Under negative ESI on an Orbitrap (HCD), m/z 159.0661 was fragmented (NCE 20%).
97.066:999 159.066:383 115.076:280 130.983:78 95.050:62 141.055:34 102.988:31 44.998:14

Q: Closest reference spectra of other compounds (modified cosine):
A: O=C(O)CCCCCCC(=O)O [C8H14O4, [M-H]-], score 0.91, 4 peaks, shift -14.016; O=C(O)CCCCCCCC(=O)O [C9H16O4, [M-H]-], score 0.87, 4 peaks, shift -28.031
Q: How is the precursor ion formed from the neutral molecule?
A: [M-H]-
Q: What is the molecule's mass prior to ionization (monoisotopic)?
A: 160.0736
Q: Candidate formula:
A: C7H12O4
Q: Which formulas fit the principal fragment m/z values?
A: 115.076 C6H11O2-, 97.066 C6H9O-, 95.050 C6H7O-
Q: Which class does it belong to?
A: Fatty acids and conjugates
Q: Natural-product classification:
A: Fatty acids > Fatty Acids and Conjugates > Dicarboxylic acids
Q: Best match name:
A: pimelic acid
Q: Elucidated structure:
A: C(=O)(O)CCCCCC(=O)O
